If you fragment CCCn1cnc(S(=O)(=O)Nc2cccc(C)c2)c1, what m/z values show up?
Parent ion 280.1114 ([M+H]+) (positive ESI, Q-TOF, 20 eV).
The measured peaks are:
106.0657(9)
107.0733(100)
111.0922(33)
122.0600(3)
123.0689(3)
158.0515(2)
159.0592(3)
170.0272(10)
173.0387(23)
280.1120(36)
